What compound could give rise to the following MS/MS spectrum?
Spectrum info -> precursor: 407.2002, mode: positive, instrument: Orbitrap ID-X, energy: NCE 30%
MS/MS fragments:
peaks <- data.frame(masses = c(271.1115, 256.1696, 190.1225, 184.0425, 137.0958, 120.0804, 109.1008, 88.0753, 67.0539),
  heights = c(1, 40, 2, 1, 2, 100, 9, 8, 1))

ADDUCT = [M+H]+
FORMULA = C21H30N2O4S
SMILES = O=C(CC1CC2CCC1C2)NCc1ccccc1CS(=O)(=O)N1CCOCC1
